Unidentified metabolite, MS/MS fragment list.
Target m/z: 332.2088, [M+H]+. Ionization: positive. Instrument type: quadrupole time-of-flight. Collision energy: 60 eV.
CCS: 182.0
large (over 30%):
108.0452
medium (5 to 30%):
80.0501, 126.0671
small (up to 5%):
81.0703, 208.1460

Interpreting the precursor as [M+H]+ gives M = 332.2088 - 1.0073, i.e. 331.2015 Da.
Candidates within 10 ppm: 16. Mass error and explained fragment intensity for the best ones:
C14H26FN5O3 -1.3 ppm, 100%
C17H25N5O2 +2.1 ppm, 100%
C15H30N3O3P -2.9 ppm, 100%
C11H27F2N5O4 -4.8 ppm, 98%
C14H29N5O2S -8.1 ppm, 100%
Coverage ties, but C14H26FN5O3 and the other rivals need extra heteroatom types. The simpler C17H25N5O2 is right (+2.1 ppm; RDBE 8).
Breaking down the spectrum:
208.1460 C11H18N3O+, loss of C6H8N2O
126.0671 C5H8N3O+, loss of C12H18N2O
108.0452 C6H6NO+, loss of C11H20N4O
80.0501 C5H6N+, loss of C12H20N4O2
Rough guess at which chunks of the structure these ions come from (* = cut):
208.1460 *C1CCCCC1Cc1nn(C)c(=O)n1C
126.0671 *Cc1nn(C)c(=O)n1C
108.0452 *C(=O)c1c[nH]cc1C
80.0501 *c1c[nH]cc1C
With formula C17H25N5O2, the structure that explains the spectrum is Cc1c[nH]cc1C(=O)NC1CCCCC1Cc1nn(C)c(=O)n1C.
